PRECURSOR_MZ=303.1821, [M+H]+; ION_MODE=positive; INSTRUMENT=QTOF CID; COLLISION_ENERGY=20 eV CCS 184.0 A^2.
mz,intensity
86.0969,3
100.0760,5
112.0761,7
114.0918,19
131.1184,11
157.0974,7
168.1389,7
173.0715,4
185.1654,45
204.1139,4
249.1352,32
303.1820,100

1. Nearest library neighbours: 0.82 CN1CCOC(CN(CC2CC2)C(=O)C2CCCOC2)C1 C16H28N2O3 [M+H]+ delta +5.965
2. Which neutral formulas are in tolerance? C16H22N4O2 (+1.8 ppm), C13H23FN4O3 (-2.0 ppm), C11H22F4N4O (+6.1 ppm); 16 CHNOPSFCl formulas within 10 ppm
3. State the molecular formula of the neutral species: C16H22N4O2
4. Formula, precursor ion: C16H23N4O2+
5. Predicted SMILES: CN1CCOC(CN(CC2CC2)C(=O)c2cc(C#N)c[nH]2)C1
6. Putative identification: 4-cyano-N-(cyclopropylmethyl)-N-[(4-methylmorpholin-2-yl)methyl]-1H-pyrrole-2-carboxamide
